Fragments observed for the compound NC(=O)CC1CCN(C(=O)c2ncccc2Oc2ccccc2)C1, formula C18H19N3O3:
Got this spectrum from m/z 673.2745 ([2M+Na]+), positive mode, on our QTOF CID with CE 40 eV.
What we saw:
# abundant (30-100%)
348.1323 [C18H19N3NaO3+]
# less abundant (5-30%)
143.1534, 168.0943
# low abundance (0-5%)
168.1020, 209.0359
Ion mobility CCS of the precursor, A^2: 255.5
